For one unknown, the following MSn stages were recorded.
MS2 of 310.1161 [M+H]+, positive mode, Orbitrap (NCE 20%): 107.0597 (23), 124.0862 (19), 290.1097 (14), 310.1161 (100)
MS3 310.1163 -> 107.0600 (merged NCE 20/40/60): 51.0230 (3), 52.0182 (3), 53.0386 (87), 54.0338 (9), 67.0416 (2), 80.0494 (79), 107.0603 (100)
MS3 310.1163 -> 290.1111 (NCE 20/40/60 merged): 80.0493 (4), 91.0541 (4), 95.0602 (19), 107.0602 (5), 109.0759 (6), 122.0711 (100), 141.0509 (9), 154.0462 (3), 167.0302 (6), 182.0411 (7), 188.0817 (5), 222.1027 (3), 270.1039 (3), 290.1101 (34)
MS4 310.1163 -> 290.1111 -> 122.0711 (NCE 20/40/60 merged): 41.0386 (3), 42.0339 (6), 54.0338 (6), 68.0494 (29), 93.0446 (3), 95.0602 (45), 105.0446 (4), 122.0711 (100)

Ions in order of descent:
C15H15F3N3O+ -(C9H8F3NO)-> C6H7N2+
C15H15F3N3O+ -(FH)-> C15H14F2N3O+ -(C9H6F2O)-> C6H8N3+
- Which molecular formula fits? C15H14F3N3O
- Proper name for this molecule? 1-{1H,4H,5H,6H,7H-IMIDAZO[4,5-C]PYRIDIN-5-YL}-2-[3-(TRIFLUOROMETHYL)PHENYL]ETHAN-1-ONE
- Structural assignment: O=C(Cc1cccc(C(F)(F)F)c1)N1CCc2nc[nH]c2C1
